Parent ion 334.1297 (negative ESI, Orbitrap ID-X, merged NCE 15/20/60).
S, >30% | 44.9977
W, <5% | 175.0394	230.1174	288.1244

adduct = [M+HCOO]-
candidate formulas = C16H19NO4 (+0.3 ppm), C8H21ClFN5O3 (-0.7 ppm), C14H21F2NOS (+1.1 ppm), C11H22F3NO2S (-2.9 ppm), C9H16F5N5 (-3.8 ppm); 12 CHNOPSFCl formulas within 5 ppm
formula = C16H19NO4
class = Phenylpropanoids and polyketides / Coumarins and derivatives
smiles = Cc1cc(=O)oc2cc(OCC(=O)NCC(C)C)ccc12
